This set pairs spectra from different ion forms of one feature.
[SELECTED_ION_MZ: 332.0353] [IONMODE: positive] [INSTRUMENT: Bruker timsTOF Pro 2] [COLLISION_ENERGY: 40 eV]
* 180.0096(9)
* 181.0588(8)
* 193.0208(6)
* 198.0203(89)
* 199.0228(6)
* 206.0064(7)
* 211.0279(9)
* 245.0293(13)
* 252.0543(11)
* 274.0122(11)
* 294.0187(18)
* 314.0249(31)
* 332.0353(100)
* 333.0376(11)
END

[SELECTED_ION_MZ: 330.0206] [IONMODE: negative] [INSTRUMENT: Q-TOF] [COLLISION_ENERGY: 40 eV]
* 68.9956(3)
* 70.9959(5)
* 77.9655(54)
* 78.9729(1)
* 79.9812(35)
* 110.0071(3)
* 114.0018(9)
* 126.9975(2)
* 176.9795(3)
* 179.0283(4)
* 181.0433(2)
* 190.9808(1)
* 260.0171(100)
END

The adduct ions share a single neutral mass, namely 331.0280 from 332.0353 as [M+H]+, 331.0279 from 330.0206 as [M-H]-.
{"formula": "C9H12F3N3O3S2", "fragments": "from the [M+H]+ precursor, 314.0249 C9H11F3N3O2S2+; 252.0543 C9H11F3N2OS+", "smiles": "Cc1nc(N2CCC(O)(C(F)(F)F)C2)sc1S(N)(=O)=O"}
